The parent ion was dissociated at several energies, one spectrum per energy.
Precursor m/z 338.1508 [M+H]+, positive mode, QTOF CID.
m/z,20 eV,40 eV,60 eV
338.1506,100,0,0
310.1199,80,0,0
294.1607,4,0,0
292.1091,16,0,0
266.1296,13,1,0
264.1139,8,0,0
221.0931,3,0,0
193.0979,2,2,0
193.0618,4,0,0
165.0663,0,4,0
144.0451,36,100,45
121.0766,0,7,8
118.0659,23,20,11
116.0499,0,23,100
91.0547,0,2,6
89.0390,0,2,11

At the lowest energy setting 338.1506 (C19H20N3O3+) is the base peak; at the highest, 116.0499 (C8H6N+) is.
Q: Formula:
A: C19H19N3O3
Q: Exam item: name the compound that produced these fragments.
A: ethyl N-[4-(1H-indole-6-amido)phenyl]-N-methylcarbamate
Q: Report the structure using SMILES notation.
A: CCOC(=O)N(C)c1ccc(NC(=O)c2ccc3cc[nH]c3c2)cc1
